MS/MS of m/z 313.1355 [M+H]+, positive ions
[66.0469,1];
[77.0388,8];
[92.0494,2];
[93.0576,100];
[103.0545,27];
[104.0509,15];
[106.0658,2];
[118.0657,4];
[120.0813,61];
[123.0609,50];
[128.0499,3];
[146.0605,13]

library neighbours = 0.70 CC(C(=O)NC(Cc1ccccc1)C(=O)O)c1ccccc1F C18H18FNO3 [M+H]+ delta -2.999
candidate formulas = C9H19F2N6O2P (+2.3 ppm), C18H17FN2O2 (+2.6 ppm), C13H18ClFN6 (+5.4 ppm); 40 CHNOPSFCl formulas within 10 ppm
formula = C18H17FN2O2
precursor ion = C18H18FN2O2+
name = 1-[2-(2-fluorophenyl)ethyl]-3-(phenylamino)pyrrolidine-2,5-dione
smiles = c1cccc(NC2CC(=O)N(CCc3ccccc3F)C2=O)c1
instrument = Bruker timsTOF Pro 2
collision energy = 40 eV
ccs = 165.4
